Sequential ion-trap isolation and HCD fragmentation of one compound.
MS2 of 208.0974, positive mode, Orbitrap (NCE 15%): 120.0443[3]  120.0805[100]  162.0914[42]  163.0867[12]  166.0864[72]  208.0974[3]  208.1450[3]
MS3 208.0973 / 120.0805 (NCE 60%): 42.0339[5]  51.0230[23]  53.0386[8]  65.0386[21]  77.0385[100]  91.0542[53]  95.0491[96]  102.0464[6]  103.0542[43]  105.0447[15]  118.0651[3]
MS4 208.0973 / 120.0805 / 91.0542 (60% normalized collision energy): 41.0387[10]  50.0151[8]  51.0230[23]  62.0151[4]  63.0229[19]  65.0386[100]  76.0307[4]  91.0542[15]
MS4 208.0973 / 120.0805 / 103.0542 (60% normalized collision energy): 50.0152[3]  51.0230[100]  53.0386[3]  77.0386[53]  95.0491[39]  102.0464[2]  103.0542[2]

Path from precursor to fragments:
C11H14NO3+, minus C3H4O3 gives C8H10N+, minus CH3N gives C7H7+
C11H14NO3+, minus C3H4O3 gives C8H10N+, minus H3N gives C8H7+
Q: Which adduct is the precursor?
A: [M+H]+
Q: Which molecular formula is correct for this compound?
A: C11H13NO3
Q: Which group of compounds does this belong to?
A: Amino acids, peptides, and analogues
Q: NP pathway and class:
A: Amino acids and Peptides > Small peptides > Dipeptides
Q: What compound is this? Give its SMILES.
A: CC(=O)NC(Cc1ccccc1)C(=O)O
Q: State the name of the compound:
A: N-Acetyl-L-phenylalanine
